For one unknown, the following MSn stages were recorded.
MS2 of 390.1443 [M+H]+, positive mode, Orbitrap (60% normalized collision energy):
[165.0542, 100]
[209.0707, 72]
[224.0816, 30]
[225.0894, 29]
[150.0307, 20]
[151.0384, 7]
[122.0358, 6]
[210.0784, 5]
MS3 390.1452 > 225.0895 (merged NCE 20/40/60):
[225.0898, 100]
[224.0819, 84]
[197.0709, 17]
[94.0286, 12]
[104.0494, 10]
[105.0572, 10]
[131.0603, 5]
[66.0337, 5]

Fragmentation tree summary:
C22H20N3O4+ -(C9H9O3)-> C13H11N3O+
Formula	C22H19N3O4
Name	2,6-dimethoxy-N-(4-[1,3]oxazolo[4,5-b]pyridin-2-ylbenzyl)benzamide
Smiles	COc1cccc(OC)c1C(=O)NCc1ccc(-c2nc3ncccc3o2)cc1
